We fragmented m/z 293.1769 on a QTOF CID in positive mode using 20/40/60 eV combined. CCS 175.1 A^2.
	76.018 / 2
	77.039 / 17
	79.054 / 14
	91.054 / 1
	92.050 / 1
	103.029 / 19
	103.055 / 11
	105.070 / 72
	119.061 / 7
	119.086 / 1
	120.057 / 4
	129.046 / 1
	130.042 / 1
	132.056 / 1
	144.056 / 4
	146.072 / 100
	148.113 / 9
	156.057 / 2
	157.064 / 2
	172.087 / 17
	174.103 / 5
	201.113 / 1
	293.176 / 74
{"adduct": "[M+H]+", "neutral_mass": "292.1688", "formula": "C18H20N4", "groups": "tertiary amine; nitrile; benzene ring; pyridine; piperazine", "smiles": "N#Cc1ccnc(N2CCN(CCc3ccccc3)CC2)c1"}
